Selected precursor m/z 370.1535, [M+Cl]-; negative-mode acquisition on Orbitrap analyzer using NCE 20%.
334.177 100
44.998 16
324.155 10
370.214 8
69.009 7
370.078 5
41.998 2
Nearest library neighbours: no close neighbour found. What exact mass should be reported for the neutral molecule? 335.1845. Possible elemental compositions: C17H25N3O4 (-1.2 ppm), C11H26N7O3P (+1.9 ppm), C17H31ClFNS (-2.6 ppm), C10H22FN9O3 (+3.4 ppm); 14 CHNOPSFCl formulas within 5 ppm. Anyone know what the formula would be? C17H25N3O4. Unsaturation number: 7. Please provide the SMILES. C(C)(C(=O)Nc1cccc([N+](=O)[O-])c1C)N1CCCC(C(C)O)C1.
